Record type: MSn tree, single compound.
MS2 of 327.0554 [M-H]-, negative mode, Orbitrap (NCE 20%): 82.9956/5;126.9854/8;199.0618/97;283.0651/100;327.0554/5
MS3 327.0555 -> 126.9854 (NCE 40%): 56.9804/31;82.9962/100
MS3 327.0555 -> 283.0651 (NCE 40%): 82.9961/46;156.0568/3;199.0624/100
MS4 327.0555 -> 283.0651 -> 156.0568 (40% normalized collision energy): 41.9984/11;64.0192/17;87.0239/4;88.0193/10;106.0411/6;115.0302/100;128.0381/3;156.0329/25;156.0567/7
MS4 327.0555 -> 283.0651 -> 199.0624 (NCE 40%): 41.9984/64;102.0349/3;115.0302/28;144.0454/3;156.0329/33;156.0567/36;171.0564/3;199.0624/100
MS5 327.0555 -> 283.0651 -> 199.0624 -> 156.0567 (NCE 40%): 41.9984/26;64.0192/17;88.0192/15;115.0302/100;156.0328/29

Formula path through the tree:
C15H11N4O3S- -(C10H8N4O)-> C5H3O2S-
C15H11N4O3S- -(CO2)-> C14H11N4OS- -(C5H5NOS)-> C9H6N3-
C15H11N4O3S- -(CO2)-> C14H11N4OS- -(C4H4S)-> C10H7N4O- -(CHNO)-> C9H6N3-
Formula: C15H12N4O3S
Smiles: Cc1nc(-c2cccc(NC(=O)c3ccc(C(=O)O)s3)c2)n[nH]1
